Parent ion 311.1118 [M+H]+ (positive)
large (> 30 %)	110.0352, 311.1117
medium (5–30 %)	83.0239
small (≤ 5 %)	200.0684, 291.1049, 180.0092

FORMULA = C14H13F3N4O
FRAGMENTS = 200.0684 C10H9F3N+, 110.0352 C4H4N3O+
SMILES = N1(C(=O)c2ncn(C)n2)CCCc2c1cccc2C(F)(F)F
INSTRUMENT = Bruker timsTOF Pro 2
COLLISION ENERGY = stepped 20/40/60 eV
CCS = 163.1
